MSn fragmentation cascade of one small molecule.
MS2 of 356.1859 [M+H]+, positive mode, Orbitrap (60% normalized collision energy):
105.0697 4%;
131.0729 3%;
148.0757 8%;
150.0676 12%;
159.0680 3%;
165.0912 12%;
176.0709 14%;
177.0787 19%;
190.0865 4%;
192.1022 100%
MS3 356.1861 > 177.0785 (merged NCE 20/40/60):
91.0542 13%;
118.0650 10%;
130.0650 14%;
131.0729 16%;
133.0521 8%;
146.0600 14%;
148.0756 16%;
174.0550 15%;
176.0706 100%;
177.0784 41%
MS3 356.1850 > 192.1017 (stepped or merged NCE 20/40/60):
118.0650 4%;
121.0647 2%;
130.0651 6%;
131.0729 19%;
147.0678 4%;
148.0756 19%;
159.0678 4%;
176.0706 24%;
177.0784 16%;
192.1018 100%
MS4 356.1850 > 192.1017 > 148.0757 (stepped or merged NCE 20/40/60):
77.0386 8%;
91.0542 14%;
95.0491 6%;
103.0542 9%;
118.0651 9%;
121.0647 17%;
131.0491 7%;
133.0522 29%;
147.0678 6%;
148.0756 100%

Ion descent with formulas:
C21H26NO4+ -(C11H15O2)-> C10H11NO2+
C21H26NO4+ -(C10H12O2)-> C11H14NO2+ -(C2H4O)-> C9H10NO+
1. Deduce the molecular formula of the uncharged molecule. C21H25NO4
2. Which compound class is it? Protoberberine alkaloids and derivatives
3. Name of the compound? Rotundine
4. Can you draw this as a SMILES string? COc1cc2c(cc1OC)C1Cc3ccc(OC)c(OC)c3CN1CC2
